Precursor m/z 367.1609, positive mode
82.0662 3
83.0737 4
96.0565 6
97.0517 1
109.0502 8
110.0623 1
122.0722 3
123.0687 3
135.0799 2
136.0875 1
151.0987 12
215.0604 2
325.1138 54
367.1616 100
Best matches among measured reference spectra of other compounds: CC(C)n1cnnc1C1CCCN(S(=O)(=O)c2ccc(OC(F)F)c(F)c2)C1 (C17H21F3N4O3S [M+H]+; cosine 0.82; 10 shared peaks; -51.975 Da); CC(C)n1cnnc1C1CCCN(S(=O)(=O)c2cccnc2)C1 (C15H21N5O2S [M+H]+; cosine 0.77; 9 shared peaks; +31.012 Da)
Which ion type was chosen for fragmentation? [M+H]+
Suggest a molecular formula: C17H23FN4O2S
Top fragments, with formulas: 325.1138 C14H18FN4O2S+; 83.0737 C5H9N+
What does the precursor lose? C3H6 (propene) to 325.1138
Top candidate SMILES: Cc1c(F)cccc1S(=O)(=O)N1CCCC(c2nncn2C(C)C)C1
Instrument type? Bruker timsTOF Pro 2
Energy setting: stepped 20/40/60 eV
CCS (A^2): 182.1
